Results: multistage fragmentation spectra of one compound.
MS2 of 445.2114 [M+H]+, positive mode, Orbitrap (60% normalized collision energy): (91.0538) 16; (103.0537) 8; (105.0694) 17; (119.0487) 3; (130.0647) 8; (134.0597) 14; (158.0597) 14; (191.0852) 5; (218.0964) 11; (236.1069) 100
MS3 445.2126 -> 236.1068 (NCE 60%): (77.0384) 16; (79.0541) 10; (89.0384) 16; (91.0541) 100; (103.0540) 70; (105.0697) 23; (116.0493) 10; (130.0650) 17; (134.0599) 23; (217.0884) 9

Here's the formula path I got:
C27H29N2O4+ -(C11H15NO3)-> C16H14NO+
Question: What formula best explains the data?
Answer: C27H28N2O4
Question: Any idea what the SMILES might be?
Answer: c1(OC)cc(CCNC(=O)C(Cc2ccccc2)N2Cc3ccccc3C2=O)ccc1OC
